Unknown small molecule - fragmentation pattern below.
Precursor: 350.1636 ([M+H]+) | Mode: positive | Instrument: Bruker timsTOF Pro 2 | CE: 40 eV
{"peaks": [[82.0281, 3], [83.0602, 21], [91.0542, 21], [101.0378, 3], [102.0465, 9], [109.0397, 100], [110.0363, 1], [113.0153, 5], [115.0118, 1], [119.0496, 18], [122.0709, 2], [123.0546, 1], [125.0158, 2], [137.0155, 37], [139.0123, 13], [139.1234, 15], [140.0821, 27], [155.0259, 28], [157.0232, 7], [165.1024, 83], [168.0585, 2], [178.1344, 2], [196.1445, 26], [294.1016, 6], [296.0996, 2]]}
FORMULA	C18H24ClN3O2
NAME	N-[1-(4-chlorophenyl)-2-hydroxyethyl]-N,5-dimethyl-1-(2-methylpropyl)-1H-pyrazole-4-carboxamide
SMILES	Cc1c(C(=O)N(C)C(CO)c2ccc(Cl)cc2)cnn1CC(C)C
